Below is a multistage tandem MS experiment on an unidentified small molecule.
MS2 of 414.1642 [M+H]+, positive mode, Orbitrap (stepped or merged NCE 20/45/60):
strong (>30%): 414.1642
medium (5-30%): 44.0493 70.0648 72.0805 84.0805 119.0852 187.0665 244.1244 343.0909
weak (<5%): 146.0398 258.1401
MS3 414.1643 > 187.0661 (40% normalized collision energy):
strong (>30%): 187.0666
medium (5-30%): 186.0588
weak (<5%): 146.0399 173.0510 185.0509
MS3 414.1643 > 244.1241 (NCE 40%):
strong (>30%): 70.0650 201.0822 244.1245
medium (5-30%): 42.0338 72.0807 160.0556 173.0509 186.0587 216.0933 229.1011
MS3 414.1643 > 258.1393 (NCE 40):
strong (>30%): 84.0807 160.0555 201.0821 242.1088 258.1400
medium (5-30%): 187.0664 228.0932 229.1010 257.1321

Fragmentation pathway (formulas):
C22H25FN3O2S+ -(C11H17NO2S)-> C11H8FN2+
C22H25FN3O2S+ -(C8H10O2S)-> C14H15FN3+
C22H25FN3O2S+ -(C7H8O2S)-> C15H17FN3+
formula	C22H24FN3O2S
smiles	CCN1CCN(c2c(S(=O)(=O)c3ccc(C)cc3)cnc3ccc(F)cc23)CC1
